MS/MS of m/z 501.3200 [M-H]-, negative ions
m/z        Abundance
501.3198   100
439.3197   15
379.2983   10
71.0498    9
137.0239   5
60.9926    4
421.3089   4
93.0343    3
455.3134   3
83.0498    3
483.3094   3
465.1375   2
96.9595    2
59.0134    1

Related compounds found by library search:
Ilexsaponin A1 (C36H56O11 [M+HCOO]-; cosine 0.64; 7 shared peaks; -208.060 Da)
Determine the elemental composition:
C30H46O6
Which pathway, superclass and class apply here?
Terpenoids > Triterpenoids
Structure, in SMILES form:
C1CC2(C)C(=CCC3C4(C)CCC(O)C(C)(C(=O)O)C4CCC32C)C2C1(C(=O)O)CCC(C)C2(C)O
Library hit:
Ilexgenin A
Biological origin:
Ilex rotunda, Ilex pubescens, Ilex macropoda
Instrument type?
Orbitrap ID-X, MSn scans merged into one pseudo-MS2
Energy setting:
NCE 20/40/60 merged
